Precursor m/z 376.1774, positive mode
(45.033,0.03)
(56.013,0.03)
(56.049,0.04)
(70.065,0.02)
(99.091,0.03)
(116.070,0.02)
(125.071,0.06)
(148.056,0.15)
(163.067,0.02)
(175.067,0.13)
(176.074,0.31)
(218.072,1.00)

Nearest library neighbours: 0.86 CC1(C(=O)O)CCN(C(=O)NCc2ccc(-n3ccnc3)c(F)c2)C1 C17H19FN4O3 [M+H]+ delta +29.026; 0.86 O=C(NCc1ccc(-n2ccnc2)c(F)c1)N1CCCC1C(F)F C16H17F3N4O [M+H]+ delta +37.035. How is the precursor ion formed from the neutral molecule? [M+H]+. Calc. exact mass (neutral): 375.1707. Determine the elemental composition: C18H22FN5O3. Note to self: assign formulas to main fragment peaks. 218.072 C11H9FN3O+, 176.074 C10H9FN2+, 175.067 C10H8FN2+, 125.071 C6H9N2O+, 56.049 C3H6N+, 56.013 C2H2NO+, 45.033 C2H5O+. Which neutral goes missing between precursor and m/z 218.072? C7H14N2O2. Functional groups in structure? amide; methoxy; urea; benzene ring; piperazine; imidazole; aryl fluoride. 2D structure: COCC(=O)N1CCN(C(=O)NCc2ccc(-n3ccnc3)c(F)c2)CC1. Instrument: Orbitrap ID-X. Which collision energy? 60% (normalized).
